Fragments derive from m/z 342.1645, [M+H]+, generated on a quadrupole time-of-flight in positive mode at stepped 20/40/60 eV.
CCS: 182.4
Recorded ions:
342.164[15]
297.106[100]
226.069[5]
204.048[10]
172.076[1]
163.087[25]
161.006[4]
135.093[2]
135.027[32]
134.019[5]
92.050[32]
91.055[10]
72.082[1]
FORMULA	C19H23N3OS
SMILES	CN(C)CCN(Cc1ccncc1)C(=O)C1CSc2ccccc21
NAME	N-[2-(dimethylamino)ethyl]-N-[(pyridin-4-yl)methyl]-2,3-dihydro-1-benzothiophene-3-carboxamide
